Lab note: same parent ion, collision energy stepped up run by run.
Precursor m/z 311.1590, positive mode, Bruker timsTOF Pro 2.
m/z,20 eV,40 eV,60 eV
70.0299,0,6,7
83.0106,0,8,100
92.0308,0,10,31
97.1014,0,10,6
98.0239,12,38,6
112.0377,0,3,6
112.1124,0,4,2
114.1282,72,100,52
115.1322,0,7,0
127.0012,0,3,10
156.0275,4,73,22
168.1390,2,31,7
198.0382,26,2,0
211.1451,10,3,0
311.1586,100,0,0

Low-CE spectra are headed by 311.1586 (C13H22F3N2O3+); high-CE spectra are headed by 83.0106 (C2H2F3+).
ADDUCT: [M+H]+
FRAGMENTS: 198.0382 C6H7F3NO3+; 168.1390 C10H18NO+; 156.0275 C4H5F3NO2+; 114.1282 C7H16N+; 98.0239 C4H4NO2+; 97.1014 C7H13+; 92.0308 C3H4F2N+; 83.0106 C2H2F3+
FORMULA: C13H21F3N2O3
SMILES: FC(F)(F)COC(=O)NCCC(=O)N1C(C)CCCC1C
